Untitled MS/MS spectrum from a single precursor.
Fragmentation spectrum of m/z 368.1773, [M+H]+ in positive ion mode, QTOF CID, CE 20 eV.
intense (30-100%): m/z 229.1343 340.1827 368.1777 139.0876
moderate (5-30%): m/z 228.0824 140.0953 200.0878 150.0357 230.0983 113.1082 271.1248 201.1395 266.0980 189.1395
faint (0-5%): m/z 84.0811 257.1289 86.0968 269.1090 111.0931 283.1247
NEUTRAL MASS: 367.1696
PRECURSOR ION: C21H23FN3O2+
FRAGMENTS: 340.1827 C20H23FN3O+, 228.0824 C14H11FNO+, 200.0878 C13H11FN+, 150.0357 C8H5FNO+, 140.0953 C7H12N2O+
FORMULA: C21H22FN3O2
RDBE: 12
GROUPS: amide; lactam; tertiary amine; benzene ring; piperazine; aryl fluoride
SMILES: O=C(Nc1ccc(F)cc1)C(c1ccccc1)N1CCN(C2CC2)C(=O)C1
